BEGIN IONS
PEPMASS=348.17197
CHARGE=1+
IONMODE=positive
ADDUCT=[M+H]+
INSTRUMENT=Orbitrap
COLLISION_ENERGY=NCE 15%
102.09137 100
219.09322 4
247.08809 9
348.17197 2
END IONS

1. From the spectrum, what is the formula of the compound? C18H22FN3O3
2. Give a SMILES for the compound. CC(=O)NC(Cc1c[nH]c2cc(F)ccc12)C(=O)N1CCC(CO)C1
